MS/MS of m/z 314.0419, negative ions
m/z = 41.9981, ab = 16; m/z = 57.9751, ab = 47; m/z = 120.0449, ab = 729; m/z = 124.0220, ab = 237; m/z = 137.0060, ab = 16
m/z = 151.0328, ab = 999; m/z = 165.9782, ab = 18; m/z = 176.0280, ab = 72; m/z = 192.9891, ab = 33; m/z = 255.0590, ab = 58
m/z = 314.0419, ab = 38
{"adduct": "[M-H]-", "candidate_formulas": "C14H9N3O6 (+0.1 ppm), C14H15ClFNO2S (-1.4 ppm), C23H6FN (+2.4 ppm), C15H13N3OS2 (-2.6 ppm), C11H10FN3O7 (-3.5 ppm); 38 CHNOPSFCl formulas within 5 ppm", "formula": "C15H13N3OS2", "rdbe": "11", "smiles": "Cc1sc(NC(=S)NC(=O)c2ccccc2)c(C#N)c1C", "instrument": "Orbitrap ID-X", "collision_energy": "NCE 20%"}
